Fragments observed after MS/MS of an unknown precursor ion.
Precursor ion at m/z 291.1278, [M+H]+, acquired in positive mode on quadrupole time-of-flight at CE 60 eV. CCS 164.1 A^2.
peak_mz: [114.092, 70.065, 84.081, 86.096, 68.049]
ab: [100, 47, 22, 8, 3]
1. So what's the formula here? C14H18N4OS
2. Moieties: tertiary amine; thioether; benzene ring; morpholine
3. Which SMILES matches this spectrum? c1ccc(-n2cnc(SCCN3CCOCC3)n2)cc1
4. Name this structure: 4-{2-[(1-phenyl-1H-1,2,4-triazol-3-yl)sulfanyl]ethyl}morpholine
